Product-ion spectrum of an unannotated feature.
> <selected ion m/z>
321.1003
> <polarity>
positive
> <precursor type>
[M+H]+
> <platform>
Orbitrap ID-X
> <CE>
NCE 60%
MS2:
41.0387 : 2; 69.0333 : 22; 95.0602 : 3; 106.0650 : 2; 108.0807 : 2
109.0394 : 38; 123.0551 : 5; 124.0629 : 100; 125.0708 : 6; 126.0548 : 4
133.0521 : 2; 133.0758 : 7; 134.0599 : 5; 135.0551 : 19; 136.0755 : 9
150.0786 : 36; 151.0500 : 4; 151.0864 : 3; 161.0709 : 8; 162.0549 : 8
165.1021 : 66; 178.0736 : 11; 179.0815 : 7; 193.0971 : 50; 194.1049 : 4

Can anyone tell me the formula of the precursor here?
C16H18ClN2O3+
Key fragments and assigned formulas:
193.0971 C10H13N2O2+, 165.1021 C9H13N2O+, 150.0786 C8H10N2O+, 124.0629 C6H8N2O+, 109.0394 C5H5N2O+
Formula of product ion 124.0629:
C6H8N2O+
Neutral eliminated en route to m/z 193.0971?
C6H5ClO
Suggest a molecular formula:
C16H17ClN2O3
Best-matching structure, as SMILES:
COc1ccc(NC(=O)C(C)(C)Oc2ccc(Cl)cc2)cn1
